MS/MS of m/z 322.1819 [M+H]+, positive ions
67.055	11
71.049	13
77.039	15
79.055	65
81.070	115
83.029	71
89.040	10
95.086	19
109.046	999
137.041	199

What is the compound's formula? C18H24FNO3. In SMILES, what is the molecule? CC(C)(CNC(=O)C1Cc2cc(F)ccc2O1)C1CCCCO1. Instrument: Bruker timsTOF Pro 2. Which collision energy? 60 eV. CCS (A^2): 175.4.
